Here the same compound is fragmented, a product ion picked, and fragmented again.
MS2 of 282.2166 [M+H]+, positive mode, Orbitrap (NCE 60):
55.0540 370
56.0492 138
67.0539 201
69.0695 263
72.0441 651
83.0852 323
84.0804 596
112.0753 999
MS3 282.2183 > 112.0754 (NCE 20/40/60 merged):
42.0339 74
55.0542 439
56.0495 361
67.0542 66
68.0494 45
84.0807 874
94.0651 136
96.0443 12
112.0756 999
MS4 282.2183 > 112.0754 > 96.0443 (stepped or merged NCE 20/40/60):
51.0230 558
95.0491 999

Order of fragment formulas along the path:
C15H28N3O2+ -(C9H18N2O)-> C6H10NO+ -(CH4)-> C5H6NO+
1. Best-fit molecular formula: C15H27N3O2
2. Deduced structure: CN(C)C(=O)N1CCC(C(=O)NC2CCCCC2)CC1
3. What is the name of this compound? N4-cyclohexyl-N1,N1-dimethylpiperidine-1,4-dicarboxamide
